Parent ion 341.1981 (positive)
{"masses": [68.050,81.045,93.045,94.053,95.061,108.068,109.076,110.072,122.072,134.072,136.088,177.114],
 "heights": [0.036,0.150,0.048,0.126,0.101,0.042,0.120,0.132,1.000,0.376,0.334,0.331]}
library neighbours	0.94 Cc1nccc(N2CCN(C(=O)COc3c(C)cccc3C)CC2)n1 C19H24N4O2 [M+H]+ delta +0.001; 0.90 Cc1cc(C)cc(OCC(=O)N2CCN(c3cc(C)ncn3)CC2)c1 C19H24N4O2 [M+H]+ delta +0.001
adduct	[M+H]+
candidate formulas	C13H30Cl2N6 (-0.2 ppm), C19H24N4O2 (+2.6 ppm), C9H28N10S2 (-9.3 ppm); 37 CHNOPSFCl formulas within 10 ppm
formula	C19H24N4O2
fragments	136.088 C7H10N3+, 134.072 C7H8N3+, 122.072 C6H8N3+
smiles	Cc1cc(C)cc(OCC(=O)N2CCN(c3ccnc(C)n3)CC2)c1
instrument	Bruker timsTOF Pro 2
collision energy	60 eV
ccs	179.0
